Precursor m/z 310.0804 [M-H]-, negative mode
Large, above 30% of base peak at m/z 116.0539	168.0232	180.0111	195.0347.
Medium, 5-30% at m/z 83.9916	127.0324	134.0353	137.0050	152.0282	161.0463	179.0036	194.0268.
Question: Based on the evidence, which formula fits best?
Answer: C12H17N5OS2
Question: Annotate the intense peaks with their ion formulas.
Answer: 195.0347 C7H7N4OS-; 168.0232 C6H6N3OS-; 152.0282 C6H6N3S-; 127.0324 C5H7N2S-; 83.9916 C3H2NS-
Question: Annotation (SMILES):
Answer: CN(Cc1nccs1)C(=O)Nc1nnc(C(C)(C)C)s1
Question: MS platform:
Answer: Bruker timsTOF Pro 2
Question: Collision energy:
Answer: 40 eV
Question: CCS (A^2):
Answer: 177.7
